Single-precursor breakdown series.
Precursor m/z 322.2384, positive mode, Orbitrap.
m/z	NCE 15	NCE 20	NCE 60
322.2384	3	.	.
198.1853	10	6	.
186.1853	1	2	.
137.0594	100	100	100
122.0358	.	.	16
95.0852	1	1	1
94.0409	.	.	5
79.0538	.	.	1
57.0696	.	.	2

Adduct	[M+H]+
Formula	C19H31NO3
Class	Benzenoids > Phenols
Name	homodihydrocapsaicin
Smiles	COc1cc(CNC(=O)CCCCCCCC(C)C)ccc1O
